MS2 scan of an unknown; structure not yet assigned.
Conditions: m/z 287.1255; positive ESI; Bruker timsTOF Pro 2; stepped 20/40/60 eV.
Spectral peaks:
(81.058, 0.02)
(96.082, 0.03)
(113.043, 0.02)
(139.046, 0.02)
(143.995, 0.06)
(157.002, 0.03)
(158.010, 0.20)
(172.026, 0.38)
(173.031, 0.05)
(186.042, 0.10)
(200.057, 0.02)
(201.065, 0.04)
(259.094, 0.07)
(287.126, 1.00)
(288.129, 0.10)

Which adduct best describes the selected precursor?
[M+H]+
Identify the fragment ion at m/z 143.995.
C5H6NS2+
Formula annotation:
C13H22N2OS2
Number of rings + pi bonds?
4
What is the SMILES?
CCSc1nc(C)c(C(CC)C(=O)N(C)CC)s1
